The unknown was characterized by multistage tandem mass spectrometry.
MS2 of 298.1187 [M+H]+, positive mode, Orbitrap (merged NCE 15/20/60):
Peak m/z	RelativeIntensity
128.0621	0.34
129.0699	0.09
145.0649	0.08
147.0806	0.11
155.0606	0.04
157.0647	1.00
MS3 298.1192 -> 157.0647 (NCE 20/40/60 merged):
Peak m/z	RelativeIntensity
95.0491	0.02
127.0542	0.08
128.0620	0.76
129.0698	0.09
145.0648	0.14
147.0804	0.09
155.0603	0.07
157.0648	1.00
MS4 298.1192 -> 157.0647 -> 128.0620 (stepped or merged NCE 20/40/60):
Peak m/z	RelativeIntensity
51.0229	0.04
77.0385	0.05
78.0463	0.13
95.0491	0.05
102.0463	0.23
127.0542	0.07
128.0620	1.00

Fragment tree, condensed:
C16H16N3O3+ -(C5H7N3O2)-> C11H9O+ -(CHO)-> C10H8+
formula: C16H15N3O3
smiles: COC(=O)c1[nH]ncc1NC(=O)c1ccc2c(c1)CCC=C2
